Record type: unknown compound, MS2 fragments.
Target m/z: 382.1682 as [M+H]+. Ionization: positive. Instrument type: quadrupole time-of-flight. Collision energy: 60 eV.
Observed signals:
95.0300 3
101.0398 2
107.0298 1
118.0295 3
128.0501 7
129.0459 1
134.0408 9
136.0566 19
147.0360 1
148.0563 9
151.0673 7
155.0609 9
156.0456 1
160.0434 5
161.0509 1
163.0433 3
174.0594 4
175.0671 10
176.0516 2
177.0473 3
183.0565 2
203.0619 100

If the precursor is [M+H]+, then M = 382.1682 - 1.0073 = 381.1609 Da.
How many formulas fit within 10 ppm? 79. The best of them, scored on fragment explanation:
C19H27NO5S -0.2 ppm, 81%
C17H21F2N5O3 -0.8 ppm, 100%
C20H20FN5O2 +2.2 ppm, 100%
C18H25FN3O3P -2.2 ppm, 100%
C19H25ClFN3O2 -2.6 ppm, 99%
Peak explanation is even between C20H20FN5O2 and C17H21F2N5O3. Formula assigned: C20H20FN5O2 (+2.2 ppm, RDBE 13).
Fragment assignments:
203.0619 C11H8FN2O+, loss of C9H13N3O
175.0671 C10H8FN2+, loss of C10H13N3O2
174.0594 C10H7FN2+, loss of C10H14N3O2
160.0434 C9H5FN2+, loss of C11H16N3O2
155.0609 C10H7N2+, loss of C10H14FN3O2
Assign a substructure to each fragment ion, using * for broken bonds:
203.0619 *C(=O)c1cnn(-c2ccccc2F)c1C
175.0671 *c1cnn(-c2ccccc2F)c1C
174.0594 *c1cnn(-c2ccccc2F)c1C
160.0434 *c1cnn(-c2ccccc2F)c1*
Solution: 2-({1-[1-(2-fluorophenyl)-5-methyl-1H-pyrazole-4-carbonyl]piperidin-4-yl}oxy)pyrazine (C20H20FN5O2), SMILES Cc1c(C(=O)N2CCC(Oc3cnccn3)CC2)cnn1-c1ccccc1F.
